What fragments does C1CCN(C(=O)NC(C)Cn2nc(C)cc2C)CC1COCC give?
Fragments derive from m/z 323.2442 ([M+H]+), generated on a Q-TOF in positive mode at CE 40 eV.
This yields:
ABUNDANT (> 30 %): 180.1140; 137.1079. LESS ABUNDANT (5–30 %): 227.1761; 144.1389; 98.0966; 97.0762. LOW ABUNDANCE (≤ 5 %): 123.0917; 109.0765; 96.0807; 95.0605; 84.0444.
Collision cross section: 178.6
